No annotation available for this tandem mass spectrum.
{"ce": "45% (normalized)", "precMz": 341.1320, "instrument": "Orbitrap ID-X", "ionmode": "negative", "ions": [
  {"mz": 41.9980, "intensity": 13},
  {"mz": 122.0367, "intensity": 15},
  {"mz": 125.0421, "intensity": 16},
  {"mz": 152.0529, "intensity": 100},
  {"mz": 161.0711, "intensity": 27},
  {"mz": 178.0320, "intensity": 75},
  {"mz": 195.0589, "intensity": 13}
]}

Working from [M-H]-: M = 341.1320 + 1.0073 = 342.1393 Da.
Within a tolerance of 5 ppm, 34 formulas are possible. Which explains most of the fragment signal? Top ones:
C14H23ClN6S -0.2 ppm, 95%
C9H20F2N8O2S -1.5 ppm, 61%
C12H19FN8OS +1.8 ppm, 100%
C11H18N8O5 -2.2 ppm, 94%
C19H22N2O2S -2.7 ppm, 100%
Candidate C19H22N2O2S preferred (-2.7 ppm, RDBE 10); candidates such as C12H19FN8OS achieve the same coverage only with more heteroatom kinds.
Observed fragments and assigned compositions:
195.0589 C9H11N2OS-, loss of C10H10O
178.0320 C9H8NOS-, loss of C10H13NO
152.0529 C8H10NS-, loss of C11H11NO2
41.9980 CNO-, loss of C18H21NOS; cyanate
Substructure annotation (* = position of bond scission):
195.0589 *Nc1sc2c(c1C(N)=O)CCCC2
178.0320 *c1sc2c(c1C(N)=O)CCCC2
152.0529 *Nc1sc2c(c1*)CCCC2
The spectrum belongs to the C19H22N2O2S compound CCC(C(=O)Nc1sc2c(c1C(N)=O)CCCC2)c1ccccc1.
